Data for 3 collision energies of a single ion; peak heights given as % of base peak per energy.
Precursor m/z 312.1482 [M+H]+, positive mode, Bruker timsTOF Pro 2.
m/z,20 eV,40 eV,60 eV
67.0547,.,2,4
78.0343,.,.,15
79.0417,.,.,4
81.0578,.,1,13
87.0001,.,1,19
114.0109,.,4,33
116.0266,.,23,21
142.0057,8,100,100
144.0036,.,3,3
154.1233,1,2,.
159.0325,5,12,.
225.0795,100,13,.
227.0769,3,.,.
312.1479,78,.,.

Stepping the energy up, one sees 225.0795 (C11H14ClN2O+) lose its lead to 142.0057 (C6H5ClNO+).
Question: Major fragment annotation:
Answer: 225.0795 C11H14ClN2O+, 159.0325 C6H8ClN2O+, 142.0057 C6H5ClNO+, 116.0266 C5H7ClN+, 114.0109 C5H5ClN+, 81.0578 C5H7N+, 78.0343 C5H4N+
Question: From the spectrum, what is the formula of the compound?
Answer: C15H22ClN3O2
Question: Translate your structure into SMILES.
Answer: Cn1cc(Cl)cc1C(=O)NC1CCCC1N1CCC(O)C1
